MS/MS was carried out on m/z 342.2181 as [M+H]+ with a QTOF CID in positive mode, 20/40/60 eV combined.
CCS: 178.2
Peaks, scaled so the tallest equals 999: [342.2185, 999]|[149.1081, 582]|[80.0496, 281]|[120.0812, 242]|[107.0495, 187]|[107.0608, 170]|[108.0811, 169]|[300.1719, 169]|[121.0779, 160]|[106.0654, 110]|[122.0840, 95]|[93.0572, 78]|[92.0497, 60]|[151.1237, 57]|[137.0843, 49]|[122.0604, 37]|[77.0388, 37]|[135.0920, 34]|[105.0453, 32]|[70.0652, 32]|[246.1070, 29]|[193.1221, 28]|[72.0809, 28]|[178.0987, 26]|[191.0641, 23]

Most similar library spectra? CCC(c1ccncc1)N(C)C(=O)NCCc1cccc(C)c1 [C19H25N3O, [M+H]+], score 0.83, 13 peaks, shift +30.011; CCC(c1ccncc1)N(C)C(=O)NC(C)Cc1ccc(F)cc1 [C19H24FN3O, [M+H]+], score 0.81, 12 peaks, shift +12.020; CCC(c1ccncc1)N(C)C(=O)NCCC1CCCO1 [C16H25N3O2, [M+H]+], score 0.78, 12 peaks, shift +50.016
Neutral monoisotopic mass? 341.2103
Formula: C20H27N3O2
Formula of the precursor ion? C20H28N3O2+
Assign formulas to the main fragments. 149.1081 C9H13N2+, 120.0812 C8H10N+, 107.0608 C6H7N2+, 107.0495 C7H7O+, 80.0496 C5H6N+
How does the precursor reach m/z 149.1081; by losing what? C11H15NO2
Number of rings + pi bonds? 9
Assigned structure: CCC(c1ccncc1)N(C)C(=O)NCc1cccc(OC(C)C)c1
